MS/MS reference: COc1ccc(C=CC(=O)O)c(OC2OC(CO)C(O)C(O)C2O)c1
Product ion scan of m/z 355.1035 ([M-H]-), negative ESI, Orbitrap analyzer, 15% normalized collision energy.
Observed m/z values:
193.050 ... 100 (C10H9O4-), 355.101 ... 14
149.061 ... 9 (C9H9O2-), 89.024 ... 5 (C3H5O3-)
59.014 ... 4 (C2H3O2-), 119.035 ... 3 (C4H7O4-)
101.024 ... 3 (C4H5O3-), 71.014 ... 2 (C3H3O2-)
